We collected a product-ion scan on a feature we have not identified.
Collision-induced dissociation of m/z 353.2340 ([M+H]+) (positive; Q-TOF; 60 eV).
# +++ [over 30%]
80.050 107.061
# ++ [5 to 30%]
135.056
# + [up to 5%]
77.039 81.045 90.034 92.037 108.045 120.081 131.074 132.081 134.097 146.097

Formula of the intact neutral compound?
C21H28N4O
Structure, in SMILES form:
CCC(C)n1ncc(C(=O)N2CCN(C)c3ccccc3C2)c1C1CC1
